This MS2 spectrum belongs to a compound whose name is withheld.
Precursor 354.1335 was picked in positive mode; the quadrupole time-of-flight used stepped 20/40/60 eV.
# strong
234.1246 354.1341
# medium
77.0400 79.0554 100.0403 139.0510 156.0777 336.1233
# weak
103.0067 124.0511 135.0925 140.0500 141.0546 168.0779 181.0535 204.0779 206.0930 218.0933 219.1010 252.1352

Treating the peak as [M+H]+ leaves a neutral of 354.1335 - 1.0073 = 353.1262 Da.
Formula: C15H20ClN5O3, +2.1 ppm, RDBE 8 (one of 77 candidates at 10 ppm).
Explained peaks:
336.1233 C15H19ClN5O2+, loss of water (H2O)
234.1246 C12H16N3O2+, loss of C3H5ClN2O
156.0777 C6H10N3O2+, loss of C9H11ClN2O
79.0554 C6H7+, loss of C9H14ClN5O3
77.0400 C6H5+, loss of C9H16ClN5O3
We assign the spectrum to rac-(1R,2R)-4-[(4-chloro-1H-pyrazol-1-yl)methyl]-2-[(4,6-dimethoxypyrimidin-2-yl)amino]cyclopentan-1-ol, formula C15H20ClN5O3, SMILES COc1cc(OC)nc(NC2CC(Cn3cc(Cl)cn3)CC2O)n1.
